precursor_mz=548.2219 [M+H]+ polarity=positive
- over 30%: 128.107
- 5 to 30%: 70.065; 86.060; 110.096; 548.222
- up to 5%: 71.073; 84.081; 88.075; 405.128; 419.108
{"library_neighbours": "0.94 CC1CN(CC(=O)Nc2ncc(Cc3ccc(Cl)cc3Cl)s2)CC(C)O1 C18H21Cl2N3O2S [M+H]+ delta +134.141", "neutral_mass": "547.2141", "formula": "C30H33N3O5S", "fragments": "128.107 C7H14NO+; 110.096 C7H12N+; 86.060 C4H8NO+; 84.081 C5H10N+; 71.073 C4H9N+; 70.065 C4H8N+", "rdbe": "16", "groups": "amide; tertiary amine; benzene ring; morpholine", "smiles": "CC1CN(CC(=O)Nc2ccc3c(c2)Cc2cccc(-c4cc(=O)cc(N5CCOCC5)o4)c2S3)CC(C)O1", "instrument": "Orbitrap ID-X", "collision_energy": "merged NCE 20/60"}
